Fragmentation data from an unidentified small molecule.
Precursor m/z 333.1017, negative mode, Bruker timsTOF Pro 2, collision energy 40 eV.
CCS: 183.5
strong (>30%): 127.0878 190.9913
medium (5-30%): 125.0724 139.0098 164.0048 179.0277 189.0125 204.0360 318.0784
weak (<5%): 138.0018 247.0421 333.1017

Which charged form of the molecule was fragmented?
[M-H]-
From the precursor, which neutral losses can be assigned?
CH3 (a methyl radical) to 318.0784
Anyone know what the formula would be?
C15H18N4O3S
Title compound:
N1-(4-methoxy-1,3-benzothiazol-2-yl)piperidine-1,4-dicarboxamide
Give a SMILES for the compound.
COc1cccc2sc(NC(=O)N3CCC(C(N)=O)CC3)nc12
